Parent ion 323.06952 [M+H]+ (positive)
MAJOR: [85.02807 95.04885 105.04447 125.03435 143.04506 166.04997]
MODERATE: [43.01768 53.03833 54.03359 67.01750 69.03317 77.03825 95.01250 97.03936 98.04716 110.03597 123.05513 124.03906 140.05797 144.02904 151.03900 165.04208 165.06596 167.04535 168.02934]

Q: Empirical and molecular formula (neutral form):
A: C14H14N2O5S
Q: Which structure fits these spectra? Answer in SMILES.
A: CC(=NNS(=O)(=O)c1ccccc1)c1c(O)cc(C)oc1=O
Q: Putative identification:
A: N'-[1-(4-hydroxy-6-methyl-2-oxo-2H-pyran-3-yl)ethylidene]benzenesulfonohydrazide
Q: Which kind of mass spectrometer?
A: Orbitrap ID-X
Q: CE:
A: NCE 60%
